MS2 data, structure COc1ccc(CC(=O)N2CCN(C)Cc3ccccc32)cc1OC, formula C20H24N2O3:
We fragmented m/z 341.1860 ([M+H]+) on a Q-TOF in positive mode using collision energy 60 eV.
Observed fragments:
77.039: 9; 90.047: 10; 91.055: 26; 105.070: 9; 106.041: 9; 106.066: 10; 107.050: 67; 107.074: 9; 108.057: 20; 117.058: 65; 119.073: 12; 120.081: 28; 132.081: 43; 134.097: 19; 135.045: 23; 151.076: 100
